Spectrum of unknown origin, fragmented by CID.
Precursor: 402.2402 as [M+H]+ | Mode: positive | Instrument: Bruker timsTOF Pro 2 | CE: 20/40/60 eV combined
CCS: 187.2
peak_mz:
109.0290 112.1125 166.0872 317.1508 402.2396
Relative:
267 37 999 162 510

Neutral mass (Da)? 401.2315
Identify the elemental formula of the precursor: C22H32N3O4+
Which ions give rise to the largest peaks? 317.1508 C17H21N2O4+, 166.0872 C9H12NO2+, 112.1125 C7H14N+, 109.0290 C6H5O2+
How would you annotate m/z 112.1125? C7H14N+
Which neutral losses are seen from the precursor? C5H11N (piperidine) to 317.1508
Provide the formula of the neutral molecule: C22H31N3O4
Unsaturation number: 9
Does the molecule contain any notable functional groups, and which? amide, tertiary amine, piperidine, furan
Structure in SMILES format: Cc1occc1C(=O)N(C)CCN(CCN1CCCCC1)C(=O)c1ccoc1C
